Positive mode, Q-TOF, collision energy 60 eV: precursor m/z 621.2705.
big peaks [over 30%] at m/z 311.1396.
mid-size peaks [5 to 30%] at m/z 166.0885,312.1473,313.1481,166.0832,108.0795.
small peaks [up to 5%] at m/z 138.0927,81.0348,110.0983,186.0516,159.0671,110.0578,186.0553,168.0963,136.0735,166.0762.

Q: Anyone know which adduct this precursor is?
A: [2M+H]+
Q: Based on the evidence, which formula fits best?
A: C18H18N2O3
Q: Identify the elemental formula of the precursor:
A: C36H37N4O6+
Q: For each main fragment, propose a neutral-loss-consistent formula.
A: 311.1396 C18H19N2O3+; 138.0927 C8H12NO+; 110.0983 C7H12N+; 108.0795 C7H10N+; 81.0348 C5H5O+
Q: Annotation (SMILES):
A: N(CC)(Cc1ccco1)C(=O)Cn1ccc(=O)c2ccccc21
